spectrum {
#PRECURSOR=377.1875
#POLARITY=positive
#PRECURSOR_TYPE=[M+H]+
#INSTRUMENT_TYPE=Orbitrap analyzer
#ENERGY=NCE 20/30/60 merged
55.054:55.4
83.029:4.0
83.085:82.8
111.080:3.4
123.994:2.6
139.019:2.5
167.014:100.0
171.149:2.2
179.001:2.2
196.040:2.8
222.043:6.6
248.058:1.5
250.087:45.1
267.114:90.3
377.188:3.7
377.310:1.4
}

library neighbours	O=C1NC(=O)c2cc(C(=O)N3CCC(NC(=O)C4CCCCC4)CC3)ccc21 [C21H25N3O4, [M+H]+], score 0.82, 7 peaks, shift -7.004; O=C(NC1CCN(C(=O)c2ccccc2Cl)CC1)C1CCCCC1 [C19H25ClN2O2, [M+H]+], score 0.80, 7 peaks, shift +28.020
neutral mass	376.1798
formula	C20H25FN2O4
precursor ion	C20H26FN2O4+
fragments	267.114 C13H16FN2O3+; 250.087 C13H13FNO3+; 167.014 C8H4FO3+; 111.080 C7H11O+; 83.085 C6H11+; 55.054 C4H7+
smiles	O=C(O)c1ccc(C(=O)N2CCC(NC(=O)C3CCCCC3)CC2)c(F)c1
